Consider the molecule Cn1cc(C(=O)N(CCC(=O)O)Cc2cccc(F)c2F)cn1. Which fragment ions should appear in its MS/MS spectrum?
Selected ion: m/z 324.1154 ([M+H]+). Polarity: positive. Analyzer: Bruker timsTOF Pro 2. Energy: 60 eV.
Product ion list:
109.040:999 127.036:146 82.029:46
